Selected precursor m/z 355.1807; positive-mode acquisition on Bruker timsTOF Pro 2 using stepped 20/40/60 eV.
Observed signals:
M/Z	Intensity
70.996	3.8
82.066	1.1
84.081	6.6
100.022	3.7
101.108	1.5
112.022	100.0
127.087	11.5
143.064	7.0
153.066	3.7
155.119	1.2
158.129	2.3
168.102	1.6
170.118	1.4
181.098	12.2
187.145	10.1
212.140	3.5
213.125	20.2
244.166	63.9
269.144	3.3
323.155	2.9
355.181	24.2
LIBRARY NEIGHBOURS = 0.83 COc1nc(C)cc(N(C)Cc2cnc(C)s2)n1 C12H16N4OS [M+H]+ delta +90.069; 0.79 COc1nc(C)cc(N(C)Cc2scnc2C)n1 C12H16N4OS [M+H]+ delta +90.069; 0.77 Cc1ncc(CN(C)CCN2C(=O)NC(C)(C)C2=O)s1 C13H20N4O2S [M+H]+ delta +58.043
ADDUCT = [M+H]+
CANDIDATE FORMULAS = C14H31N2O4PS (-2.2 ppm), C16H26N4O3S (+2.4 ppm), C13H25ClF2N6O (-3.4 ppm); 49 CHNOPSFCl formulas within 10 ppm
FORMULA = C16H26N4O3S
FRAGMENTS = 244.166 C11H22N3O3+, 213.125 C10H17N2O3+, 112.022 C5H6NS+
SMILES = Cc1ncc(CN(C)C(=O)NC2CCN(C(=O)CCOC)CC2)s1
